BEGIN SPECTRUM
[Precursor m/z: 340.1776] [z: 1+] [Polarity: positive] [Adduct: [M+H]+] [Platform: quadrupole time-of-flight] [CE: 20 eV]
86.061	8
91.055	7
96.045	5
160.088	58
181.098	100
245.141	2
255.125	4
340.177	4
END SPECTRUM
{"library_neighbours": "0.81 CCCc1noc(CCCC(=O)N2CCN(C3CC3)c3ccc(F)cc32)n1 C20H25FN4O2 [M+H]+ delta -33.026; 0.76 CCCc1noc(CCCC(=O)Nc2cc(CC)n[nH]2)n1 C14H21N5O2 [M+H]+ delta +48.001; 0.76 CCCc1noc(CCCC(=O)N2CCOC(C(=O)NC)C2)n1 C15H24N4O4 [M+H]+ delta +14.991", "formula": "C18H21N5O2", "precursor_ion": "C18H22N5O2+", "fragments": "181.098 C9H13N2O2+, 160.088 C9H10N3+, 86.061 C4H8NO+", "diagnostic_ions": "91.055 = benzyl/tropylium", "groups": "tertiary amine; benzene ring; morpholine", "smiles": "Cc1oncc1CN1CCOCC1c1ncnn1Cc1ccccc1", "name": "3-(1-benzyl-1H-1,2,4-triazol-5-yl)-4-[(5-methyl-1,2-oxazol-4-yl)methyl]morpholine"}
